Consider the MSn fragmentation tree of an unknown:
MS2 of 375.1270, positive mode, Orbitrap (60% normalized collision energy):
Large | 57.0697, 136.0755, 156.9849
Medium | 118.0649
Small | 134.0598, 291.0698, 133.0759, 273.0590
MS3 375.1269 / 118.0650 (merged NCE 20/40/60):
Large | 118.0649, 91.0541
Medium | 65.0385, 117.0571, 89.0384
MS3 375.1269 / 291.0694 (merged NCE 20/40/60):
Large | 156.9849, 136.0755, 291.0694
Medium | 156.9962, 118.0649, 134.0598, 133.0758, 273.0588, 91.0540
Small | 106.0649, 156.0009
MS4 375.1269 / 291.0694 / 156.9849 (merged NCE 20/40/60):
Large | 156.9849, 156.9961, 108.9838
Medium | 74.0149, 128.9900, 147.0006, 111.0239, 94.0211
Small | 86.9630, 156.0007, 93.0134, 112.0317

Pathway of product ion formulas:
C20H21ClFN2O2+, minus C12H13ClFNO2 gives C8H8N+
C20H21ClFN2O2+, minus C5H8O gives C15H13ClFN2O+, minus C8H10N2 gives C7H3ClFO+
adduct	[M+H]+
formula	C20H20ClFN2O2
smiles	CC(C)(C)C(=O)N1CCc2ccc(NC(=O)c3ccc(F)cc3Cl)cc21
